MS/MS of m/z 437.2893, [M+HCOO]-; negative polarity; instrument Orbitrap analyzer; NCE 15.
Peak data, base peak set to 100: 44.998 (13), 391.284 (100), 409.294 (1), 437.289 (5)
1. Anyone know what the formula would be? C24H40O4
2. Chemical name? Hyodeoxycholic acid
3. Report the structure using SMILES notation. C1(O)CCC2(C)C(C1)C(O)CC1C3CCC(C(C)CCC(=O)O)C3(C)CCC12
